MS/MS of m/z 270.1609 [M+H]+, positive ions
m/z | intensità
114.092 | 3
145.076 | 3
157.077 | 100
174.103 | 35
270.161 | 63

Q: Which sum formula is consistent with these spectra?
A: C16H19N3O
Q: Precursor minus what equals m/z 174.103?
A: C6H8O
Q: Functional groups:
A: amide; benzene ring; imidazole
Q: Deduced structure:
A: O=C(NCc1ncc(-c2ccccc2)[nH]1)C1CCCC1
Q: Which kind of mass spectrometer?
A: Bruker timsTOF Pro 2
Q: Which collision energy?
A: 20 eV
Q: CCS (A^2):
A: 170.0
